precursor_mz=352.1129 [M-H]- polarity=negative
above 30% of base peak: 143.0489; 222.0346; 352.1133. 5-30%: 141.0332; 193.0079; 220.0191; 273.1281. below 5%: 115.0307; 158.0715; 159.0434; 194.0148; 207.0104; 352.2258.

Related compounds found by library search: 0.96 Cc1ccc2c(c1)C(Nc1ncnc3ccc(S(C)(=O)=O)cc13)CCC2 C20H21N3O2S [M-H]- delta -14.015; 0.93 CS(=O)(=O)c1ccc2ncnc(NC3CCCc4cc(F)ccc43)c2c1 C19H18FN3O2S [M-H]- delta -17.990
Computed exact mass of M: 353.1198
Neutral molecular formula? C19H19N3O2S
Fragment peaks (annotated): 273.1281 C18H15N3-; 222.0346 C9H8N3O2S-; 220.0191 C9H6N3O2S-; 194.0148 C8H6N2O2S-; 193.0079 C8H5N2O2S-
SMILES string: CS(=O)(=O)c1ccc2ncnc(NC3CCCc4ccccc43)c2c1
Which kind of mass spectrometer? Bruker timsTOF Pro 2
Energy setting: 20/40/60 eV combined
CCS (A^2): 187.6
